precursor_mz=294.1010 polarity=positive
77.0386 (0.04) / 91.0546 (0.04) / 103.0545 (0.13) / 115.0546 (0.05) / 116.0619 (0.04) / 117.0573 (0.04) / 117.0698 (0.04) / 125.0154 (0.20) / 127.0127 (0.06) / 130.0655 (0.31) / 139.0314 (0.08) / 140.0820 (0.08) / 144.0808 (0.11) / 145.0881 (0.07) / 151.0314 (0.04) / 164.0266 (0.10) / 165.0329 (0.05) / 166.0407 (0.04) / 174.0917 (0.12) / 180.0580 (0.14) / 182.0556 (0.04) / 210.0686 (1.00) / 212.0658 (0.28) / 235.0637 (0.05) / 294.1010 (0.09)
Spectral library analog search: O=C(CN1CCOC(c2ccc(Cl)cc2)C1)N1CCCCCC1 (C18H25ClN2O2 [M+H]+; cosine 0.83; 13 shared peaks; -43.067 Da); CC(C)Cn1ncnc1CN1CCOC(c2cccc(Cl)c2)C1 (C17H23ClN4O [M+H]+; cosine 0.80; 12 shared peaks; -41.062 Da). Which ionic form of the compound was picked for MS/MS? [M+H]+. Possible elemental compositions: C14H16ClN3O2 (+2.1 ppm), C12H21ClNO3P (-3.5 ppm), C9H18F3NO4S (+9.8 ppm); 39 CHNOPSFCl formulas within 10 ppm. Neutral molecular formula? C14H16ClN3O2. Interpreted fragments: 210.0686 C11H13ClNO+, 180.0580 C10H11ClN+, 174.0917 C11H12NO+, 164.0266 C9H7ClN+, 144.0808 C10H10N+, 130.0655 C9H8N+, 125.0154 C7H6Cl+, 103.0545 C8H7+. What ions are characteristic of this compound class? 125.0154 = chlorobenzyl. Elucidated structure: c1(C)nnc(CN2CCOC(c3ccc(Cl)cc3)C2)o1. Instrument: Bruker timsTOF Pro 2. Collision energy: stepped 20/40/60 eV. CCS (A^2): 170.7.
